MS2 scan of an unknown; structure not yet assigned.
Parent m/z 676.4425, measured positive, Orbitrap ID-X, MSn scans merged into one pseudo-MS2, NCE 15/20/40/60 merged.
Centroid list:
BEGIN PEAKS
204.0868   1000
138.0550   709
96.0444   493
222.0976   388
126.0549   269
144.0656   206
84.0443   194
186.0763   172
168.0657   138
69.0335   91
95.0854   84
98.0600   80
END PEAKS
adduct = [M+H]+
formula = C38H61NO9
smiles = CC(=O)NC1C(OC2CCC3(C)C(CCC4(C)C3CC=C3C5CC(C)(C)CCC5(C(=O)O)C(O)CC34C)C2(C)C)OC(CO)C(O)C1O
main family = Fabaceae
